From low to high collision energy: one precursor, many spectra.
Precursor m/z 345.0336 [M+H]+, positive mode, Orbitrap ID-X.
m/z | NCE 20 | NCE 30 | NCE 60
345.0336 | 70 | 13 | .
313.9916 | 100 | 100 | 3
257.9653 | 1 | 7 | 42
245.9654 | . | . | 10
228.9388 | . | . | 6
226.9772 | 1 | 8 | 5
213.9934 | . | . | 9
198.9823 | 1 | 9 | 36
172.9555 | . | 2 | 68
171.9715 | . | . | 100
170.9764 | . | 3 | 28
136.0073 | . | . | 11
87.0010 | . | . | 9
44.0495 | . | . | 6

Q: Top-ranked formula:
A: C13H14Cl2N4OS
Q: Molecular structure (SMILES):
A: CCn1c(SCC(=O)NC)nnc1-c1ccc(Cl)cc1Cl
Q: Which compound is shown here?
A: 2-{[5-(2,4-dichlorophenyl)-4-ethyl-4H-1,2,4-triazol-3-yl]sulfanyl}-N-methylacetamide
